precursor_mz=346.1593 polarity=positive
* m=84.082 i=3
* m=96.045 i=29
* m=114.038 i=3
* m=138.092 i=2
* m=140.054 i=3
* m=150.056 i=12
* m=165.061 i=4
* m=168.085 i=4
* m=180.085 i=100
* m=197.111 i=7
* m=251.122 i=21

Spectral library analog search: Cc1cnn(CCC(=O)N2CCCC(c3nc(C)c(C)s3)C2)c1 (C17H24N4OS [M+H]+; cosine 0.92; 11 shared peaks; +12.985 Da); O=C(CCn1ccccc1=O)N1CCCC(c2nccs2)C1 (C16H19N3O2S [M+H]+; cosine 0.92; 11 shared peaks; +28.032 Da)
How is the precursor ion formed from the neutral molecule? [M+H]+
Neutral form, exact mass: 345.1511
Elemental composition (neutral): C18H23N3O2S
Fragmentation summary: 251.122 C13H19N2OS+, 180.085 C10H14NS+, 96.045 C5H6NO+
Elucidated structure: CCc1csc(C2CCCN(C(=O)CCn3ccccc3=O)C2)n1
MS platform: Bruker timsTOF Pro 2
Collision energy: 40 eV
CCS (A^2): 173.5
